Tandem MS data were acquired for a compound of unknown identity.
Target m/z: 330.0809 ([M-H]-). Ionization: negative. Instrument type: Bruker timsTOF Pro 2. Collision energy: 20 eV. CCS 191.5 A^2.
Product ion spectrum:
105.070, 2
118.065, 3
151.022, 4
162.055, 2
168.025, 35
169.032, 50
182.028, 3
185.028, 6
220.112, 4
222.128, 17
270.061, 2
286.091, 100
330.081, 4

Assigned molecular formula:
C17H17NO4S
What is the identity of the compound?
1-(2,5-dimethylbenzenesulfonyl)-2,3-dihydro-1H-indole-7-carboxylic acid
Assigned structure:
C1Cc2cccc(C(=O)O)c2N1S(=O)(=O)c1cc(C)ccc1C
